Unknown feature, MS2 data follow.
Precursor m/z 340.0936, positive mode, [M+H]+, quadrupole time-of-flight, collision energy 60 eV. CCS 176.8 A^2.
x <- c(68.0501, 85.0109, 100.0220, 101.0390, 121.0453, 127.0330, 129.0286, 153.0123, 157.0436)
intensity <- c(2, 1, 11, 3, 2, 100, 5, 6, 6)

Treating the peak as [M+H]+ leaves a neutral of 340.0936 - 1.0073 = 339.0863 Da.
Accurate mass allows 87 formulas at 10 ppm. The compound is C15H15F2N3O2S (+3.0 ppm, 9 rings plus double bonds).
Sub-formulas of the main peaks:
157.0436 C6H9N2OS+, loss of C9H7F2NO
127.0330 C5H7N2S+, loss of C10H9F2NO2
100.0220 C4H6NS+, loss of C11H10F2N2O2
Hence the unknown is C(CNC(=O)Nc1nc2c(s1)COCC2)c1cc(F)ccc1F, corresponding to C15H15F2N3O2S.
